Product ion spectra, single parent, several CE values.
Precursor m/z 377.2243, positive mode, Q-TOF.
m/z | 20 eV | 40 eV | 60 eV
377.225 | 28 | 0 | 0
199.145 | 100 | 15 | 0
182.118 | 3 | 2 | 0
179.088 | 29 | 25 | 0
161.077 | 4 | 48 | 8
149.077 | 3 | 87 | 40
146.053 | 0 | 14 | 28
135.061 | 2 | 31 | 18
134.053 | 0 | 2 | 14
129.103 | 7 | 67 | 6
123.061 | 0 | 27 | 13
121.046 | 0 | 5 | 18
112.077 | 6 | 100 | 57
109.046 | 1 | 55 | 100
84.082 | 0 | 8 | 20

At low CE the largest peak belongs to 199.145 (C10H19N2O2+); by high CE, 109.046 (C7H6F+) is largest.
{"adduct": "[M+H]+", "formula": "C21H29FN2O3", "smiles": "CC(C)C(=O)N1CCC(C(=O)NC2(c3cccc(F)c3)CCOCC2)CC1"}
